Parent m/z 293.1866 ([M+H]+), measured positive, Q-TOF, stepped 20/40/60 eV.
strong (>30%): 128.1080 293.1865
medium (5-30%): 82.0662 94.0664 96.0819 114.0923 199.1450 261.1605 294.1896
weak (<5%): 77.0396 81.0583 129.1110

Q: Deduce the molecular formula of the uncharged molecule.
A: C16H24N2O3
Q: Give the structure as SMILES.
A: COC1CC(CN(C)C(=O)COc2ccccc2)N(C)C1
